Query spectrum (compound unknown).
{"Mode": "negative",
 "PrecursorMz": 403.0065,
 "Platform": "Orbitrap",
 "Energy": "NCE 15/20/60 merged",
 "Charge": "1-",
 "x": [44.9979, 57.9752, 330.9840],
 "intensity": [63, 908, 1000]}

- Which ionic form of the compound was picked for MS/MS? [M-H]-
- Elemental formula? C17H12N2O6S2
- Connectivity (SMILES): O=C(O)CCN1C(=O)C(=Cc2ccc(-c3ccc([N+](=O)[O-])cc3)o2)SC1=S
